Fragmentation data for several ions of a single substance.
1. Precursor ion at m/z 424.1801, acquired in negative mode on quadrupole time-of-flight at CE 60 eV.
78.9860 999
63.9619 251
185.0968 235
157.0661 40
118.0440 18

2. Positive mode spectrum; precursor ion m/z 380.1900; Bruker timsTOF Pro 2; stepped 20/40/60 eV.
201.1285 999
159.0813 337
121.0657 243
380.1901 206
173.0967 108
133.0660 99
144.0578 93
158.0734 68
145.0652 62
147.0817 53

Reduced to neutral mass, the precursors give 379.1819 from 424.1801 as [M+HCOO]-; 379.1827 from 380.1900 as [M+H]+.
Candidate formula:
C20H29NO4S
Give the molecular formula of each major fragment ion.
from the [M+H]+ precursor, 201.1285 C14H17O+; 173.0967 C12H13O+; 159.0813 C11H11O+; 133.0660 C9H9O+; 121.0657 C8H9O+
2D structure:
COc1ccc(C2(C(=O)NC(C)CCS(C)(=O)=O)CC3(CCC3)C2)cc1
